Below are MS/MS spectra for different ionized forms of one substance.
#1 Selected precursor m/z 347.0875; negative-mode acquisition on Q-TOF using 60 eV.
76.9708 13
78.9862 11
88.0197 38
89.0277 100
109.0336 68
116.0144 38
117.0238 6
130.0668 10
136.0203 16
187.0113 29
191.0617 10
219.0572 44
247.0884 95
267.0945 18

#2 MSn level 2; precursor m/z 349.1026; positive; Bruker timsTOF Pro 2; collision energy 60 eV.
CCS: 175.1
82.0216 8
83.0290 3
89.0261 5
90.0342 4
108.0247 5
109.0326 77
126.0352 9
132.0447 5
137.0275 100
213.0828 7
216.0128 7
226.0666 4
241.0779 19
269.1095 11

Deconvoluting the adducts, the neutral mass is 348.0948 from 347.0875 as [M-H]-, 348.0953 from 349.1026 as [M+H]+.
{"formula": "C17H17FN2O3S", "fragments": "from the [M+H]+ precursor, 269.1095 C16H14FN2O+, 241.0779 C14H10FN2O+, 216.0128 C8H7FNO3S+, 213.0828 C13H10FN2+, 108.0247 C6H3FN+", "smiles": "CS(=O)(=O)Nc1cc(C(=O)N2CCCc3ccccc32)ccc1F"}
